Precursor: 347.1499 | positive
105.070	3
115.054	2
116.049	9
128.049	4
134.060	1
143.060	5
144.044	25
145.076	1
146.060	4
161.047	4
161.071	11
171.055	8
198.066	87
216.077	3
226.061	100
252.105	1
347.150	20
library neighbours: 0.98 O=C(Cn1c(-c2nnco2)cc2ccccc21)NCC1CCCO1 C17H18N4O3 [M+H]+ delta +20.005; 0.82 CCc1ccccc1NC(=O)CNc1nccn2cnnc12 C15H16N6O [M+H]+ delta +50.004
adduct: [M+H]+
candidate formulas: C20H18N4O2 (-1.0 ppm), C11H20FN8O2P (-1.3 ppm), C15H19ClN8 (+1.5 ppm), C13H24F2O8 (-3.8 ppm), C11H27ClN4O4S (-4.4 ppm); 38 CHNOPSFCl formulas within 5 ppm
formula: C20H18N4O2
fragments: 226.061 C12H8N3O2+, 198.066 C11H8N3O+, 116.049 C8H6N+
smiles: O=C(Cn1c(-c2nnco2)cc2ccccc21)NCCc1ccccc1
instrument: Orbitrap ID-X
collision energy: merged NCE 15/20/30/60
